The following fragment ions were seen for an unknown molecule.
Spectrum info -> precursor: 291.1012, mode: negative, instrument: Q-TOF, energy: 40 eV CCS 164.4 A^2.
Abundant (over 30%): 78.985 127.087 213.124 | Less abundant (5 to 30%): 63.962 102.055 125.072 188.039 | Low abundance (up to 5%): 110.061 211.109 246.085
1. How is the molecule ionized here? [M-H]-
2. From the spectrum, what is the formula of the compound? C11H20N2O5S
3. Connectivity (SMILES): CC(CNC(=O)C1CCCCN1S(C)(=O)=O)C(=O)O
4. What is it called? 3-[(1-methanesulfonylpiperidin-2-yl)formamido]-2-methylpropanoic acid
